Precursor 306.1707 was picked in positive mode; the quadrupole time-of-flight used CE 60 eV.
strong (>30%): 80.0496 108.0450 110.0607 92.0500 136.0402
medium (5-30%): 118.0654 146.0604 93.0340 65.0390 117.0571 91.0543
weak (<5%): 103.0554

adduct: [M+H]+
fragments: 146.0604 C9H8NO+, 136.0402 C7H6NO2+, 118.0654 C8H8N+, 110.0607 C6H8NO+, 108.0450 C6H6NO+, 93.0340 C6H5O+, 92.0500 C6H6N+, 80.0496 C5H6N+
formula: C17H23NO4
groups: carboxylic acid; amide; benzene ring
smiles: CC(C(=O)O)C(=O)Nc1ccccc1OCC1CCCCC1
name: 2-{[2-(cyclohexylmethoxy)phenyl]carbamoyl}-2-methylacetic acid
